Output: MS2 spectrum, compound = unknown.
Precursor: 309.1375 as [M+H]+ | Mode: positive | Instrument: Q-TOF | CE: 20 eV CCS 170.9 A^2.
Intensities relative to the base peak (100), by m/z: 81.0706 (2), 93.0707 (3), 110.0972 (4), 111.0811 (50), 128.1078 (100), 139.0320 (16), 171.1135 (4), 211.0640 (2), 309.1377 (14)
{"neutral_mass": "308.1292", "precursor_ion": "C16H22ClN2O2+", "fragments": "139.0320 C8H8Cl+; 128.1078 C7H14NO+; 111.0811 C7H11O+", "formula": "C16H21ClN2O2", "rdbe": "7", "groups": "urea, benzene ring, aryl chloride", "smiles": "CC(NC(=O)NC1CC12CCOCC2)c1ccc(Cl)cc1"}
